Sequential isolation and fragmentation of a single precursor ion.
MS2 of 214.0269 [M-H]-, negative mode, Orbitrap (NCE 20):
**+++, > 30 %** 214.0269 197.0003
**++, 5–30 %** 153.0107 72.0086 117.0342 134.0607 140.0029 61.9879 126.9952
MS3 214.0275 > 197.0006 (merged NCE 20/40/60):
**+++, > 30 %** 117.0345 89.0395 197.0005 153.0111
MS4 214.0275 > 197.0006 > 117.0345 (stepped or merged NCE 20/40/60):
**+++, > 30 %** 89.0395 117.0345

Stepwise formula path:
C9H9ClNO3- -(H3N)-> C9H6ClO3- -(CHClO2)-> C8H5O-
Q: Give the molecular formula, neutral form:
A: C9H10ClNO3
Q: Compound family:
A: Organic acids and derivatives > Carboxylic acids and derivatives > Amino acids, peptides, and analogues
Q: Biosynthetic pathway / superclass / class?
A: Amino acids and Peptides / Small peptides / Aminoacids
Q: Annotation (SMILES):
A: Oc1ccc(CC(N)C(=O)O)cc1Cl
Q: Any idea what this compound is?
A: 3-Chloro-L-tyrosine
